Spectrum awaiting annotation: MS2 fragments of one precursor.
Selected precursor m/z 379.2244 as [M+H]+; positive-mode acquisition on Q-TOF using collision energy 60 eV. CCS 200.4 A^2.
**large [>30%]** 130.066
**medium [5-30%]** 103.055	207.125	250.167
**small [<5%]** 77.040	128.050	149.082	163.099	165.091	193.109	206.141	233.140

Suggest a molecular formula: C21H26N6O. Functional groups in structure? tertiary amine, benzene ring, indole, piperazine, morpholine, pyrimidine. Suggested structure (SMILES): c1cc(CN2CCN(c3cc(N4CCOCC4)ncn3)CC2)c2cc[nH]c2c1. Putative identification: 4-({4-[6-(morpholin-4-yl)pyrimidin-4-yl]piperazin-1-yl}methyl)-1H-indole.
